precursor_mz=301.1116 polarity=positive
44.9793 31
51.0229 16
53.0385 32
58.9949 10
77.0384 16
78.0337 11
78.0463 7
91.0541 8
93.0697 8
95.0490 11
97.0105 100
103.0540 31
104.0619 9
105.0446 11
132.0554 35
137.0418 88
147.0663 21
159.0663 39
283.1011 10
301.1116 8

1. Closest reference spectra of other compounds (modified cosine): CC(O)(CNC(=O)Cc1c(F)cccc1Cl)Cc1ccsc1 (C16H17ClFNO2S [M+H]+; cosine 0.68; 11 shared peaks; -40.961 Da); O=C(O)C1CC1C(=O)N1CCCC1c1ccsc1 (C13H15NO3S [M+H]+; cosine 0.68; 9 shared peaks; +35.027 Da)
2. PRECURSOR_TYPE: [M+H]+
3. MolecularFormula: C15H16N4OS
4. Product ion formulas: 283.1011 C15H15N4S+, 159.0663 C8H7N4+, 147.0663 C7H7N4+, 137.0418 C8H9S+, 132.0554 C7H6N3+, 97.0105 C5H5S+, 53.0385 C4H5+, 51.0229 C4H3+
5. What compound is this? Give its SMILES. CC(O)(CNc1ncnc2cnccc12)Cc1ccsc1
6. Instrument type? Orbitrap ID-X, MSn scans merged into one pseudo-MS2
7. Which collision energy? stepped or merged NCE 20/30/40/60
